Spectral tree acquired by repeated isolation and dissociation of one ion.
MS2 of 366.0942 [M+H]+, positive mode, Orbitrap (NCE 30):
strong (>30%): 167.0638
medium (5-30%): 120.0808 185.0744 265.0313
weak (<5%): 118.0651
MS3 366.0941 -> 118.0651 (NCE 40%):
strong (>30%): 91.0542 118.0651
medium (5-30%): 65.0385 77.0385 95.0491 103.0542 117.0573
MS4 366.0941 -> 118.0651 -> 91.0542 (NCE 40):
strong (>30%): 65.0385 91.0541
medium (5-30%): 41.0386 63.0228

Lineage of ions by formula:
C16H20N3O3S2+ -(C8H12N2O3S2)-> C8H8N+ -(CHN)-> C7H7+
{"formula": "C16H19N3O3S2", "smiles": "CCCc1nc(C)c(C(=O)NS(=O)(=O)N2CCc3ccccc32)s1"}
